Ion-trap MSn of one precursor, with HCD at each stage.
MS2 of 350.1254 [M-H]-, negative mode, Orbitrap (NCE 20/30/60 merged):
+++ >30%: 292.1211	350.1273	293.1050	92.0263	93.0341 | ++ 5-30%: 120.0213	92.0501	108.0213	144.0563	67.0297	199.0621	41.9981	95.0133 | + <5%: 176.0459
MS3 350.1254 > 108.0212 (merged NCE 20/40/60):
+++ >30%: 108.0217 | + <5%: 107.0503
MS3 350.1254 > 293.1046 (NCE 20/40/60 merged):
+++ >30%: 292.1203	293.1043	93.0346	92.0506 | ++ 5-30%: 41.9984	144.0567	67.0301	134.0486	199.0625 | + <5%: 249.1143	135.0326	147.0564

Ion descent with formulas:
C18H16N5O3- -(C2H3NO)-> C16H13N4O2-
Formula: C18H17N5O3. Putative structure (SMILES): NC(=O)COc1ccc(C(=O)NCc2ccnc(-n3ccnc3)c2)cc1.
